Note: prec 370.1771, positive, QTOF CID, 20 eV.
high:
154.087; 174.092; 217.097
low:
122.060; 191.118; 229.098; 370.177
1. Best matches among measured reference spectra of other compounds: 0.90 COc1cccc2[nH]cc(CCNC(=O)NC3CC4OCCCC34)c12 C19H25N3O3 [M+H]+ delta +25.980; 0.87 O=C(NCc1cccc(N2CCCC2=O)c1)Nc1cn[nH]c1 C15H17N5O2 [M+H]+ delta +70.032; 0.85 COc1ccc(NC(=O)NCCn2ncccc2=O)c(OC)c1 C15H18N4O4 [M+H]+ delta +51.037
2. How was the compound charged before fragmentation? [M+H]+
3. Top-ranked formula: C20H23N3O4
4. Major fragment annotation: 217.097 C12H13N2O2+; 191.118 C11H15N2O+; 174.092 C11H12NO+; 154.087 C8H12NO2+
5. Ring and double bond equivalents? 11
6. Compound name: 3-[2-(5-methoxy-1H-indol-3-yl)ethyl]-1-[4-(methoxymethoxy)phenyl]urea
7. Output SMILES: COCOc1ccc(NC(=O)NCCc2c[nH]c3ccc(OC)cc23)cc1
